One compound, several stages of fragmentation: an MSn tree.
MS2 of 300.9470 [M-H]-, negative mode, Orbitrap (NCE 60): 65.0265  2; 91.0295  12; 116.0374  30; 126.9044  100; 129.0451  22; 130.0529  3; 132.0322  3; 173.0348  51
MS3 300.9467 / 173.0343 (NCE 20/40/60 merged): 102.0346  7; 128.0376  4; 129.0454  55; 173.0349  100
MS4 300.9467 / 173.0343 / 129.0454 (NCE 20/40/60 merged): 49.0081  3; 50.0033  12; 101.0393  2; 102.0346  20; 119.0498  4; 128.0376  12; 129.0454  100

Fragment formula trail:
C9H6IN2O2-, minus HI gives C9H5N2O2-, minus CO2 gives C8H5N2-
Question: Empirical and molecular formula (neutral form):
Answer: C9H7IN2O2
Question: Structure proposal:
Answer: c1c(C(=O)OC)c(I)cc2cn[nH]c12
